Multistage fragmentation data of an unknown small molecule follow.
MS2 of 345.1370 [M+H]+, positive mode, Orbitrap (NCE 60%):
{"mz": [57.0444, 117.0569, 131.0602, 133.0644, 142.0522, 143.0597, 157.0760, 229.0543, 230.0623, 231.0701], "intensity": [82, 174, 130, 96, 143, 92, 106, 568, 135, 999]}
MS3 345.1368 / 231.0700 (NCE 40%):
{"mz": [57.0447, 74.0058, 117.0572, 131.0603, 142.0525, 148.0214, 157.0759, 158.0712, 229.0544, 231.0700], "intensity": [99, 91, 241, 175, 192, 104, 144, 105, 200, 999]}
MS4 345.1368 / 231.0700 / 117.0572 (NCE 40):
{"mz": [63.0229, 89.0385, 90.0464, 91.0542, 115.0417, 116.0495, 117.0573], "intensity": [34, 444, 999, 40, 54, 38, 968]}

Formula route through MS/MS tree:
C17H21N4O2S+, minus C6H10O2 gives C11H11N4S+, minus C3H4N3S gives C8H7N+
FORMULA	C17H20N4O2S
SMILES	CCOC(=O)C(CC)Sc1nnc(-c2c[nH]c3ccccc23)n1C
